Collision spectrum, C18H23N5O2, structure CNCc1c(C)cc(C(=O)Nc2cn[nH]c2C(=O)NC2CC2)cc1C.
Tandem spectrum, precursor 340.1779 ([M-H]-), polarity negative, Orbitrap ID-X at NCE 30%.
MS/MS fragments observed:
**>30%** 257.1408 [C14H17N4O-]
**5-30%** 241.1095 [C13H13N4O-]; 255.1250 [C14H15N4O-]; 297.1721; 340.1772 [C18H22N5O2-]
**<5%** 283.1202 [C15H15N4O2-]
